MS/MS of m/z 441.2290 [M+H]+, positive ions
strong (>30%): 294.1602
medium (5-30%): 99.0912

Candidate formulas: C27H28N4O2 (+1.1 ppm), C19H32N6O4S (+2.6 ppm), C26H33ClN2O2 (-3.0 ppm); 60 CHNOPSFCl formulas within 5 ppm
Deduce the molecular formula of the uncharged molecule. C27H28N4O2
What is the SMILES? O=C(NCCc1ccccc1)N1CCN(Cc2nc3cc(-c4ccccc4)ccc3o2)CC1
Name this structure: 4-[(5-phenyl-1,3-benzoxazol-2-yl)methyl]-N-(2-phenylethyl)piperazine-1-carboxamide
Instrument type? Orbitrap ID-X
Collision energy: NCE 20%
